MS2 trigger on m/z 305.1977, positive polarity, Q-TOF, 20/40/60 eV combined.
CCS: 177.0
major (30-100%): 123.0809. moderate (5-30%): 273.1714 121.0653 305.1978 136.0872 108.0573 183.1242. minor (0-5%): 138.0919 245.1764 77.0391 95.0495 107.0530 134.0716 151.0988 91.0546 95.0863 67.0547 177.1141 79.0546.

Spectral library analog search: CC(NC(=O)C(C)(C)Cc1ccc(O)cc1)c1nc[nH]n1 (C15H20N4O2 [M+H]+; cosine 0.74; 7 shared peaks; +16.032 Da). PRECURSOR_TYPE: [M+H]+. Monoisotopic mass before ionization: 304.1899. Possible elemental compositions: C9H24N10S (-0.6 ppm), C16H24N4O2 (+1.6 ppm), C13H25FN4O3 (-2.1 ppm), C15H29ClN2O2 (-4.4 ppm), C13H28N4O2S (-9.4 ppm); 12 CHNOPSFCl formulas within 10 ppm. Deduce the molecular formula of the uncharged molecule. C16H24N4O2. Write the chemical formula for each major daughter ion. 273.1714 C15H21N4O+, 136.0872 C7H10N3+, 123.0809 C8H11O+, 121.0653 C8H9O+, 108.0573 C5H6N3+. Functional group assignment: methoxy; secondary amine; furan. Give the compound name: N-[1-(5-ethylfuran-2-yl)ethyl]-2-(methoxymethyl)-5H,6H,7H,8H-[1,2,4]triazolo[1,5-a]pyridin-6-amine. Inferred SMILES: CCc1ccc(C(C)NC2CCc3nc(COC)nn3C2)o1.
